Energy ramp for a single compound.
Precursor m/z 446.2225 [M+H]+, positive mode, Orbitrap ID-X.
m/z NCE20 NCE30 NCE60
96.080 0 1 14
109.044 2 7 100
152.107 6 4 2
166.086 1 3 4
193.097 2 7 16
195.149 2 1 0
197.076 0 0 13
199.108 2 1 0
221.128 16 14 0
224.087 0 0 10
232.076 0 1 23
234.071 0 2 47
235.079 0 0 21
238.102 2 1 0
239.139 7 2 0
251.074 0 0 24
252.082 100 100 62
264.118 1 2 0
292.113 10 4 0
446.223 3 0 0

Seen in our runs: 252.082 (C16H11FNO+) tops the low-energy scan, 109.044 (C7H6F+) tops the high-energy scan.
FRAGMENTS: 292.113 C19H15FNO+, 252.082 C16H11FNO+, 251.074 C16H10FNO+, 235.079 C16H10FN+, 234.071 C16H9FN+, 232.076 C16H10NO+, 221.128 C12H17N2O2+, 193.097 C10H13N2O2+
FORMULA: C27H28FN3O2
SMILES: O=C(c1cc2ccccc2n1Cc1ccccc1F)N1CCC2C(CCC(=O)N2C2CC2)C1
